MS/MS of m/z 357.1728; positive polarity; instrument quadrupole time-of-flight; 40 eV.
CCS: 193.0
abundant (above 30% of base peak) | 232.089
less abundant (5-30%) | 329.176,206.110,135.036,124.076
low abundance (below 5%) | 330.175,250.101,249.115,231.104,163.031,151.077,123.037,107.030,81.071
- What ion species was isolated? [M+H-NH3]+
- State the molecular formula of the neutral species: C19H24FN5O2
- Structure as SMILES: CCCc1nc(C(=O)NC2(C(N)=O)CCCCC2)nn1-c1ccccc1F
- Compound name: N-(1-carbamoylcyclohexyl)-1-(2-fluorophenyl)-5-propyl-1H-1,2,4-triazole-3-carboxamide
